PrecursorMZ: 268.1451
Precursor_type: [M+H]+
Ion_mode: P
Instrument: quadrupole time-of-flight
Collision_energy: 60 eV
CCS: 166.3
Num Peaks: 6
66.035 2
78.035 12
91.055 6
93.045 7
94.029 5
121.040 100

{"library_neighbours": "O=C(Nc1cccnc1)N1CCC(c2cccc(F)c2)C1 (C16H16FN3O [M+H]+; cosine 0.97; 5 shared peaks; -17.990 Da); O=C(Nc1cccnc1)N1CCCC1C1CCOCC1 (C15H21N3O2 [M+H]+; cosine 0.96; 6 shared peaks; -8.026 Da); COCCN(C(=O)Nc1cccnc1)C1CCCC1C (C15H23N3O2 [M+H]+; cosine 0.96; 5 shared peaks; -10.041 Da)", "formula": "C16H17N3O", "fragments": "121.040 C6H5N2O+; 94.029 C5H4NO+; 93.045 C5H5N2+; 91.055 C7H7+; 78.035 C5H4N+", "diagnostic_ions": "91.055 = benzyl/tropylium", "smiles": "CC1CN(C(=O)Nc2cccnc2)C1c1ccccc1"}
